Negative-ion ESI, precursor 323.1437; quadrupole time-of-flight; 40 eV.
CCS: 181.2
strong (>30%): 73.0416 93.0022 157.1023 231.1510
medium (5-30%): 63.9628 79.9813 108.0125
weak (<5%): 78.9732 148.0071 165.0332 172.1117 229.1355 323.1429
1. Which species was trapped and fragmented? [M-H]-
2. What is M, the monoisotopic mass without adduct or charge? 324.1508
3. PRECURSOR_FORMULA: C16H23N2O3S-
4. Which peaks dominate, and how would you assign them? 231.1510 C14H19N2O-; 157.1023 C12H13-; 108.0125 C2H6NO2S-; 93.0022 C2H5O2S-; 73.0416 C2H5N2O-
5. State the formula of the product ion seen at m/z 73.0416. C2H5N2O-
6. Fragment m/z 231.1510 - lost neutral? C2H4O2S
7. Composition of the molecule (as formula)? C16H24N2O3S
8. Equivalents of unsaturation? 6
9. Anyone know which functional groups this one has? amide; sulfonamide; benzene ring
10. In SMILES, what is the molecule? c1cccc2c1C(C(C)C)CC2NC(=O)CNS(=O)(=O)CC
